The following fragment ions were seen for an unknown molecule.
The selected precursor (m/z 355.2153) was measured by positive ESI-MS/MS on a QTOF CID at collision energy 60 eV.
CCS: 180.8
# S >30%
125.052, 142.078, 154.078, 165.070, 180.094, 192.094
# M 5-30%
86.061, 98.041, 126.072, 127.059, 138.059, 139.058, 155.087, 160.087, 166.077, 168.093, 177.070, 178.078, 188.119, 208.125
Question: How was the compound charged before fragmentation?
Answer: [M+H]+
Question: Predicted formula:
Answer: C17H27FN4O3
Question: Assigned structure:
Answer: O=C(COCC1CN(c2ncnc(CC)c2F)CC(C)(C)O1)N(C)C
